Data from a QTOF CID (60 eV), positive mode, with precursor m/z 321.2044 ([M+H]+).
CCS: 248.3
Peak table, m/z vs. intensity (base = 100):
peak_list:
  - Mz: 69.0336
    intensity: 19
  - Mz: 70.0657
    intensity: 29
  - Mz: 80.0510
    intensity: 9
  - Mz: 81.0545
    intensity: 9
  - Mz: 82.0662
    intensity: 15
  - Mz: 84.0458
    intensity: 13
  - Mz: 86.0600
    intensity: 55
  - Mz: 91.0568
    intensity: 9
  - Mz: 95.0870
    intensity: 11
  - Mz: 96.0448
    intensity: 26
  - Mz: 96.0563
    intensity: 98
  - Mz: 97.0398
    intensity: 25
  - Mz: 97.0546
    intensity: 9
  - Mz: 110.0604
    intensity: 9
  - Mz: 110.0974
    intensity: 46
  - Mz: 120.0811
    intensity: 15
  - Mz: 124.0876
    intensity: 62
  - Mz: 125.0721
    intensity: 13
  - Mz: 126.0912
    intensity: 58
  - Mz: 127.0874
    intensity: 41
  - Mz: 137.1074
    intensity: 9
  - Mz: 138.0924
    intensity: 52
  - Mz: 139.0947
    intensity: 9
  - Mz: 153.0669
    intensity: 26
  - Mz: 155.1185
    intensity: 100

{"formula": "C15H24N6O2", "smiles": "CCn1nc(C)c(CNC(=O)N2CCC(N3CCCC3=O)C2)n1", "name": "N-[(2-ethyl-5-methyl-2H-1,2,3-triazol-4-yl)methyl]-2-oxo-[1,3'-bipyrrolidine]-1'-carboxamide"}
